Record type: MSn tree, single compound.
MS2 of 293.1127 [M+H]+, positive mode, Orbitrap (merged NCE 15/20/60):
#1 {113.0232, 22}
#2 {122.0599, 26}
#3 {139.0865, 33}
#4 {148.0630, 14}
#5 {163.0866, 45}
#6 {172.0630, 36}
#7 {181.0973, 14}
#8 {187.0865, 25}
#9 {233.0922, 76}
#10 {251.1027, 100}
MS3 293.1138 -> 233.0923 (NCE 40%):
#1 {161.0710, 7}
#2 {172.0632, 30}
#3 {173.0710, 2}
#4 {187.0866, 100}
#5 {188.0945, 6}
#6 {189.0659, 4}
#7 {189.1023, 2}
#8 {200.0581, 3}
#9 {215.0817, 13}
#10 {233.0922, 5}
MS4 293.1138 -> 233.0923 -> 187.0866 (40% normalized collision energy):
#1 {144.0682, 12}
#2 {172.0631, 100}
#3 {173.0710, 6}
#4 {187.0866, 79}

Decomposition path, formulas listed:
C14H17N2O5+ -(C2H4O2)-> C12H13N2O3+ -(CH2O2)-> C11H11N2O+
Question: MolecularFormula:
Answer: C14H16N2O5
Question: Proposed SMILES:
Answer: COc1ccc(NC(C)=O)c(NC(=O)C2CC2C(=O)O)c1
